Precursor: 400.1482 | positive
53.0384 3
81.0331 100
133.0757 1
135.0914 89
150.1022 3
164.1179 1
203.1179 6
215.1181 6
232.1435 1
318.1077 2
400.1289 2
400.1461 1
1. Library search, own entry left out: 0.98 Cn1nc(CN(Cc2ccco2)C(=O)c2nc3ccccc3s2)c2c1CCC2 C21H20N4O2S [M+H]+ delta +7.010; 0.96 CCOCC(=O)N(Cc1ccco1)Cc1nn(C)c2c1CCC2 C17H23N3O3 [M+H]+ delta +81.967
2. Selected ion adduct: [M+H]+
3. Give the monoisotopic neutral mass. 399.1417
4. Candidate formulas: C11H20F3N9O2S (-0.9 ppm), C21H22FN3O2S (-1.9 ppm), C16H25N5O3S2 (+2.6 ppm), C14H22FN9S2 (-3.6 ppm), C26H22ClNO (+4.8 ppm); 65 CHNOPSFCl formulas within 5 ppm
5. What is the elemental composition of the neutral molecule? C21H22FN3O2S
6. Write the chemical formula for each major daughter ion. 215.1181 C13H15N2O+; 135.0914 C8H11N2+; 81.0331 C5H5O+
7. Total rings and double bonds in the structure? 12
8. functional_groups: amide, thioether, benzene ring, furan, pyrazole, aryl fluoride
9. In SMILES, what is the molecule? Cn1nc(CN(Cc2ccco2)C(=O)CSc2ccc(F)cc2)c2c1CCC2
10. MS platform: Orbitrap ID-X
11. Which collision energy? 30% (normalized)
